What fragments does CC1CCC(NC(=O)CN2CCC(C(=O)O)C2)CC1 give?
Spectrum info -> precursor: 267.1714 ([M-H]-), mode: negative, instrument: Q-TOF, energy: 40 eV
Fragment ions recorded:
Dominant (> 30 %) | 169.1346 [C9H17N2O-]
Intermediate (5–30 %) | 126.0542 [C6H8NO2-]; 223.1811 [C13H23N2O-]; 249.1573; 267.1710 [C14H23N2O3-]
Minor (≤ 5 %) | 110.0607 [C6H8NO-]; 140.1074 [C8H14NO-]; 167.1176 [C9H15N2O-]
Collision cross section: 238.1
